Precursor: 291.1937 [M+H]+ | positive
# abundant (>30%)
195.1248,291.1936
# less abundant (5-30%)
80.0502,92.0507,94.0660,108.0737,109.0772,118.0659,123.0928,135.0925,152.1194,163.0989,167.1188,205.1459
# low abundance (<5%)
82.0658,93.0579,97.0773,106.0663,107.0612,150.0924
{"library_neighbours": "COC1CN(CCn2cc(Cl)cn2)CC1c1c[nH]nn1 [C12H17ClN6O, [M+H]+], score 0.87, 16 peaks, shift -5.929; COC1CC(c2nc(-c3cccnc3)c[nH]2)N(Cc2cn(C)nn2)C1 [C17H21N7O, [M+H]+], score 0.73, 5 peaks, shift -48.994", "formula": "C14H22N6O", "fragments": "195.1248 C9H15N4O+; 152.1194 C8H14N3+; 135.0925 C8H11N2+; 123.0928 C7H11N2+; 109.0772 C6H9N2+", "smiles": "COC1CN(CCn2nc(C)cc2C)CC1c1c[nH]nn1", "instrument": "Bruker timsTOF Pro 2", "collision_energy": "20/40/60 eV combined", "ccs": "167.0"}
